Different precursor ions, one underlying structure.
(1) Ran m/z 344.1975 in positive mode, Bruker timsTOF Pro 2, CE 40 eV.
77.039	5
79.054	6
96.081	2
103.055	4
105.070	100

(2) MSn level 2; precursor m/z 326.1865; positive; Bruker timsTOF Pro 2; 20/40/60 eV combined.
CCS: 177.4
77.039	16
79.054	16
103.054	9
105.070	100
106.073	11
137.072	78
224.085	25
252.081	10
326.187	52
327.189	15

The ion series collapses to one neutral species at 343.1902 from 344.1975 as [M+H]+; 343.1898 from 326.1865 as [M+H-H2O]+.
{"formula": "C19H25N3O3", "fragments": "from the [M+H-H2O]+ precursor, 137.072 C7H9N2O+; 105.070 C8H9+; 103.054 C8H7+; 79.054 C6H7+; 77.039 C6H5+", "smiles": "Cc1ccccc1COCC(=O)NC1CC(Cn2cccn2)CC1O"}
